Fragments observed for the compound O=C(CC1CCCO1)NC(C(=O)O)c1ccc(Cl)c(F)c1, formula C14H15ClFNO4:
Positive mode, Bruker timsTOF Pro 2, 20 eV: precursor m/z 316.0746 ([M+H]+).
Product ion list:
mz <- c(316.0749, 270.0699, 204.0231, 186.9963, 158.0175, 130.0872, 113.0601, 71.0501)
intensity <- c(21, 63, 100, 59, 62, 9, 17, 42)
ann <- c("C14H16ClFNO4+", "C13H14ClFNO2+", "C8H8ClFNO2+", "C8H5ClFO2+", "C7H6ClFN+", "C6H12NO2+", "C6H9O2+", "C4H7O+")
